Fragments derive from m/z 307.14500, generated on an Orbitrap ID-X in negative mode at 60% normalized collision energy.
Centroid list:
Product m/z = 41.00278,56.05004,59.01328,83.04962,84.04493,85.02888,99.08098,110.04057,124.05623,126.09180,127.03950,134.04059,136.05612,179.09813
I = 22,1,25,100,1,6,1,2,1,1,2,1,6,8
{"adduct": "[M-H]-", "precursor_ion": "C16H20FN2O3-", "fragments": "83.04962 C5H7O-, 59.01328 C2H3O2-, 41.00278 C2HO-", "formula": "C16H21FN2O3", "rdbe": "7", "smiles": "CC(CC(=O)O)CC(=O)N1CCN(c2ccc(F)cc2)CC1"}
